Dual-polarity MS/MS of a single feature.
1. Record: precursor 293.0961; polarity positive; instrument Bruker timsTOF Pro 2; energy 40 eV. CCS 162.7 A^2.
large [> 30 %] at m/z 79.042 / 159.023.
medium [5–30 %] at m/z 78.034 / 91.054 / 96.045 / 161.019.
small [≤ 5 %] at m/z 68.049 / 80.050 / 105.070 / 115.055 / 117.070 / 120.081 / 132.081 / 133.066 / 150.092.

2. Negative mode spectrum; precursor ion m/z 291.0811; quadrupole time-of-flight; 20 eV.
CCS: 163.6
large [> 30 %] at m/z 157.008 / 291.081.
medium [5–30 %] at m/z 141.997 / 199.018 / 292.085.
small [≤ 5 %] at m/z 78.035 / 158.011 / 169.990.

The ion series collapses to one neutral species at 292.0888 from 293.0961 as [M+H]+; 292.0884 from 291.0811 as [M-H]-.
{"formula": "C14H16N2O3S", "fragments": "from the [M+H]+ precursor, 161.019 C8H5N2S+, 105.070 C8H9+, 91.054 C7H7+, 79.042 C5H5N+, 78.034 C5H4N+", "smiles": "O=S(=O)(NC(CO)Cc1ccccc1)c1cccnc1"}
